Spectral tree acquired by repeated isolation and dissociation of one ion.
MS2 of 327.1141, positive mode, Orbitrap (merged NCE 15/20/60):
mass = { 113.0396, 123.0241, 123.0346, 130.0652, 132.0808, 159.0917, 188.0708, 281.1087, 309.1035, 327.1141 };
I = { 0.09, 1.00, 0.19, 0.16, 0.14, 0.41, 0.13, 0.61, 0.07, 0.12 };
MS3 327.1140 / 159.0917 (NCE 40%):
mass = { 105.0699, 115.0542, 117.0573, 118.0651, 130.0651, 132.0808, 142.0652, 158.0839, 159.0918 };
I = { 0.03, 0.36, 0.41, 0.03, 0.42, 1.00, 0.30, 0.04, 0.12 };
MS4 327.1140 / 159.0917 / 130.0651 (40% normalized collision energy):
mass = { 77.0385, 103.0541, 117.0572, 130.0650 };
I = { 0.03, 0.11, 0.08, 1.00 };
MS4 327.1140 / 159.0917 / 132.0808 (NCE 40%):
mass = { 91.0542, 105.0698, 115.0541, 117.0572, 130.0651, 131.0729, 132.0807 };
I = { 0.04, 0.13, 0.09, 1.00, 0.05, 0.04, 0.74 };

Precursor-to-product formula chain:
C18H16FN2O3+, minus C8H5FO3 gives C10H11N2+, minus CH3N gives C9H8N+
C18H16FN2O3+, minus C8H5FO3 gives C10H11N2+, minus CHN gives C9H10N+
adduct	[M+H]+
formula	C18H15FN2O3
name	2-[(4-fluorobenzoyl)amino]-3-(1H-indol-3-yl)propanoic acid
smiles	O=C(NC(Cc1c[nH]c2ccccc12)C(=O)O)c1ccc(F)cc1
